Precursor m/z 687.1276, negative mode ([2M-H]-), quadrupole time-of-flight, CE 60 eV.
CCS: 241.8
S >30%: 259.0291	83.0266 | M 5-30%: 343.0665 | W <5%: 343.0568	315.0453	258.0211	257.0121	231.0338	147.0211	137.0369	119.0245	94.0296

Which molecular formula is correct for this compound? C16H13ClN4O3
Which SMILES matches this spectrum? Cc1nc(C(NC(=O)c2cncc(O)c2)c2ccc(Cl)cc2)no1
